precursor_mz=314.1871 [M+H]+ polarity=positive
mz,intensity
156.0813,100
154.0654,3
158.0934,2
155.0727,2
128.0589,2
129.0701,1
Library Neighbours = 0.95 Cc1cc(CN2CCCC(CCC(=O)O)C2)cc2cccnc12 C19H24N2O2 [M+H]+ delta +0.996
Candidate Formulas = C11H23N9S (+0.4 ppm), C10H25ClFN7O (+1.6 ppm), C18H23N3O2 (+2.5 ppm), C10H28ClN7S (-5.5 ppm); 25 CHNOPSFCl formulas within 10 ppm
Formula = C18H23N3O2
Precursor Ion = C18H24N3O2+
Groups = amide; alcohol; tertiary amine; benzene ring; pyridine; piperidine
Smiles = Cc1cc(CN2CCCC(O)(CC(N)=O)C2)cc2cccnc12
Instrument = Bruker timsTOF Pro 2
Collision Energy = 40 eV
Ccs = 177.9
